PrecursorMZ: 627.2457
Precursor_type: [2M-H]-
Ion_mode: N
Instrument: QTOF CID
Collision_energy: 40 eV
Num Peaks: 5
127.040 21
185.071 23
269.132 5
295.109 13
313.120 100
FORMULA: C17H18N2O4
SMILES: CC(C)(CC(=O)Nc1cccc(Oc2ccccn2)c1)C(=O)O
